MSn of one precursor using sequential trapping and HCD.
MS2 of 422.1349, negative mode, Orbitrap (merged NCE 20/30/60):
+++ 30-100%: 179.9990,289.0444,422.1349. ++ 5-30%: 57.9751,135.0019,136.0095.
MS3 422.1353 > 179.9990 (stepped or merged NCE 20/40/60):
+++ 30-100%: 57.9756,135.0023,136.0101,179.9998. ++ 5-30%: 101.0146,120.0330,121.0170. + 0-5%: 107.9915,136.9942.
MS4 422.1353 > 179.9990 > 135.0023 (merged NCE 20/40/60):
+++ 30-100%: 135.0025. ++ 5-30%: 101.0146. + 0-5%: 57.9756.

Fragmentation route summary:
C23H21FN3O2S- -(C16H17FN)-> C7H4N2O2S- -(CHO2)-> C6H3N2S-
{"adduct": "[M-H]-", "formula": "C23H22FN3O2S", "smiles": "[nH]1c(SCc2ccccc2F)nc(=O)c(CC(=O)N2CCc3ccccc3C2)c1C"}
